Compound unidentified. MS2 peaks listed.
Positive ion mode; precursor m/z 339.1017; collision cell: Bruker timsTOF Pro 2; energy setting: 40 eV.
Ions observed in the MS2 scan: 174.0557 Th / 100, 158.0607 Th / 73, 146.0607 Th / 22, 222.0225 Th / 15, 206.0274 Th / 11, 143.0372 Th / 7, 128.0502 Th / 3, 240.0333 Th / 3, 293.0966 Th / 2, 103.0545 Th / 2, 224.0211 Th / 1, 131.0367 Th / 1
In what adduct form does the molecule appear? [M+H]+. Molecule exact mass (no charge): 338.0936. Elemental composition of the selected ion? C15H19N2O5S+. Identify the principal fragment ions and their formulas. 222.0225 C10H8NO3S+; 206.0274 C10H8NO2S+; 158.0607 C10H8NO+; 146.0607 C9H8NO+; 128.0502 C9H6N+. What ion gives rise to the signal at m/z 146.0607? C9H8NO+. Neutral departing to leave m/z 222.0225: C5H11NO2. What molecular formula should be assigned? C15H18N2O5S. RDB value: 8. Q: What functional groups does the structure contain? carboxylic acid; methoxy; sulfonamide; benzene ring; pyridine. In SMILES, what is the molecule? COc1ccc(S(=O)(=O)NC(C(=O)O)C(C)C)c2ncccc12. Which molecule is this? (2S)-2-(5-methoxyquinoline-8-sulfonamido)-3-methylbutanoic acid.
